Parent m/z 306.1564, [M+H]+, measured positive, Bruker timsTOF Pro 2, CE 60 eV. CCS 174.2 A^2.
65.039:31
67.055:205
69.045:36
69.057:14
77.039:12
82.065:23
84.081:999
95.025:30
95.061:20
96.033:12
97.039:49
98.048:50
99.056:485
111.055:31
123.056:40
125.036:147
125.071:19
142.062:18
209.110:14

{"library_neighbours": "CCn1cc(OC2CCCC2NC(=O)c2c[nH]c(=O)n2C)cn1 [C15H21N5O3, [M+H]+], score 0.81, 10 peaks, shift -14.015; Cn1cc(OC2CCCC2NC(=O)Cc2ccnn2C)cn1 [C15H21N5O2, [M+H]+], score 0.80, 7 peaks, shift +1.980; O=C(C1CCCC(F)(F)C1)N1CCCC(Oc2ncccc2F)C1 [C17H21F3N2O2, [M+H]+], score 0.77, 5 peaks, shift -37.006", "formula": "C14H19N5O3", "fragments": "125.036 C5H5N2O2+; 123.056 C6H7N2O+; 111.055 C5H7N2O+; 99.056 C4H7N2O+; 97.039 C4H5N2O+; 84.081 C5H10N+; 69.045 C3H5N2+; 67.055 C5H7+", "groups": "amide; imidazole; pyrazole", "smiles": "Cn1cc(OC2CCCC2NC(=O)c2c[nH]c(=O)n2C)cn1", "name": "3-methyl-N-[(1S,2R)-2-[(1-methyl-1H-pyrazol-4-yl)oxy]cyclopentyl]-2-oxo-2,3-dihydro-1H-imidazole-4-carboxamide"}
